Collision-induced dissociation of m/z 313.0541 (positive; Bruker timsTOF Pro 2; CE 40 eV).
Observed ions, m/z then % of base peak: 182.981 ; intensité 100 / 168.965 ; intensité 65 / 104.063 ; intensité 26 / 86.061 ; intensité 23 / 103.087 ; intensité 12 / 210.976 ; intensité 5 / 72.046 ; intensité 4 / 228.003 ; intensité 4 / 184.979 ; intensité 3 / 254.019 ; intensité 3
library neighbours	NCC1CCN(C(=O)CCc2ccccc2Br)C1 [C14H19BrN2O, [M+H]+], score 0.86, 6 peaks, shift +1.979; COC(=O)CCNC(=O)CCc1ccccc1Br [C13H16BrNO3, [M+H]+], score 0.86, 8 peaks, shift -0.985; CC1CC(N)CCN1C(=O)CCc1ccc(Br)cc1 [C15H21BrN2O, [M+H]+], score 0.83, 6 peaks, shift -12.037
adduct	[M+H]+
formula	C13H17BrN2O2
smiles	CNC(=O)CCNC(=O)CCc1ccc(Br)cc1
